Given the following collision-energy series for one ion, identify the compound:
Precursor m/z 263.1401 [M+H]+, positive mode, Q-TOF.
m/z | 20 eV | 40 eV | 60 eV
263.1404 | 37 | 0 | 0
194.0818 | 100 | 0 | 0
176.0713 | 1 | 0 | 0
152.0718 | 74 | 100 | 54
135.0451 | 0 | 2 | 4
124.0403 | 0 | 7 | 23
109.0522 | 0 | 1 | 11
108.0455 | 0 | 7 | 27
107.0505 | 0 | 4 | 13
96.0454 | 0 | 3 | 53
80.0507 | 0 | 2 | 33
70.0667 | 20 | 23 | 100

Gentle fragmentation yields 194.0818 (C10H12NO3+) as the main ion, while stronger fragmentation makes 70.0667 (C4H8N+) the main ion.
1. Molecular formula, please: C14H18N2O3
2. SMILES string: O=C(CC1CCCN1)Nc1cccc2c1OCCO2
